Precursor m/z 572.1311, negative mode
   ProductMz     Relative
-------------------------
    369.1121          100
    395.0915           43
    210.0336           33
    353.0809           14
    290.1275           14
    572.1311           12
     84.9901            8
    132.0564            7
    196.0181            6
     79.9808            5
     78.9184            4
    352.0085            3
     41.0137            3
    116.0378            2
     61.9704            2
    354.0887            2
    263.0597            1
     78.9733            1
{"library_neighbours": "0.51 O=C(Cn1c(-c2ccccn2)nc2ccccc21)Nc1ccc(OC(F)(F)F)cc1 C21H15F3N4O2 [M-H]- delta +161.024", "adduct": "[M-H]-", "neutral_mass": "573.1406", "candidate_formulas": "C23H24F5N7OS2 (-3.5 ppm), C25H22F3N7O4S (-3.9 ppm), C23H33Cl2F3N3O2PS (+4.1 ppm); 342 CHNOPSFCl formulas within 5 ppm", "formula": "C25H22F3N7O4S", "class": "Amines", "smiles": "CN(c1ccc(NC(=O)Nc2ccc(OC(F)(F)F)cc2)cc1)c1ccnc(Nc2cccc(S(N)(=O)=O)c2)n1", "instrument": "Orbitrap ID-X, MSn scans merged into one pseudo-MS2", "collision_energy": "NCE 15/20/40/60 merged"}
